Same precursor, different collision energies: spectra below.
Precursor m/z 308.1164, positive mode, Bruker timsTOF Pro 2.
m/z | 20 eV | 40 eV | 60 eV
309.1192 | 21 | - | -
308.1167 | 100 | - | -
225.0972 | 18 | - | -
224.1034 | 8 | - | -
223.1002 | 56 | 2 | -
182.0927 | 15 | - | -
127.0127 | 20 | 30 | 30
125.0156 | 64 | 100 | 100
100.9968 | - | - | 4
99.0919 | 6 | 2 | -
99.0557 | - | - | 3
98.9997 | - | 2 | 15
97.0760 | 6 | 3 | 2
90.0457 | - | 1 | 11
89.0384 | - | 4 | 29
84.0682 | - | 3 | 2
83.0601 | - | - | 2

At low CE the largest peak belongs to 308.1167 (C15H19ClN3O2+); by high CE, 125.0156 (C7H6Cl+) is largest.
So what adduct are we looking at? [M+H-NH3]+. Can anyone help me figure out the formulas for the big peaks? 223.1002 C12H16ClN2+; 182.0927 C8H12N3O2+; 125.0156 C7H6Cl+; 90.0457 C7H6+; 89.0384 C7H5+. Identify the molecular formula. C15H21ClN4O2. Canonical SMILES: NC(=O)NC(=O)CCN1CCN(Cc2ccc(Cl)cc2)CC1.
